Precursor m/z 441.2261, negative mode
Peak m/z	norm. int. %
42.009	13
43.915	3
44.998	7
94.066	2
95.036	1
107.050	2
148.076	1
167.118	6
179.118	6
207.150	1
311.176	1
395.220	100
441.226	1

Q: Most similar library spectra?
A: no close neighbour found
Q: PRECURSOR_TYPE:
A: [M+HCOO]-
Q: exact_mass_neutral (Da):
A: 396.2274
Q: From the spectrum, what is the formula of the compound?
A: C21H28N6O2
Q: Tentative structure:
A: O=C(NC1CCN(C(=O)CCc2ccccc2)CC1)C1CCc2nnnn2CC1
Q: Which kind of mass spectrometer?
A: Orbitrap ID-X
Q: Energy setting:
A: stepped or merged NCE 15/20/60
